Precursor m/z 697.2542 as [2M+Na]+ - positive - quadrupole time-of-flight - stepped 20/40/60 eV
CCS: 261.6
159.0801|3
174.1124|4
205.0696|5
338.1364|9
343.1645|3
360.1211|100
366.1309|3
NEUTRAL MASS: 337.1314
FORMULA: C20H19NO4
SMILES: COc1cccc(C2CC(O)CN2C(=O)c2cc3ccccc3o2)c1
